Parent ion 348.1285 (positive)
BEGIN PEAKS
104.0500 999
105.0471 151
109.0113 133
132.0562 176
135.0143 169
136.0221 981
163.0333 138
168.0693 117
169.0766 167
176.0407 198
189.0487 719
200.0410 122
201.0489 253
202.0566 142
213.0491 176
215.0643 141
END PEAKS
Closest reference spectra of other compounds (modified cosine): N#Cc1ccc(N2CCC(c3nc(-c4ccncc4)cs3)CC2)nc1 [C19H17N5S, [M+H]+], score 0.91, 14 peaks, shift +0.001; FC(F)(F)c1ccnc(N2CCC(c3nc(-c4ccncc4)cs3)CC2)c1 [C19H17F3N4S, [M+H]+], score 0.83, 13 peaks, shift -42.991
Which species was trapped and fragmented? [M+H]+
What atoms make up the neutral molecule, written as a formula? C19H17N5S
PRECURSOR_FORMULA: C19H18N5S+
Structural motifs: nitrile, pyridine, piperidine, thiazole
In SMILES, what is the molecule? N#Cc1cccnc1N1CCC(c2nc(-c3ccncc3)cs2)CC1
Instrument: Bruker timsTOF Pro 2
Energy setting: 60 eV
CCS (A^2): 189.7
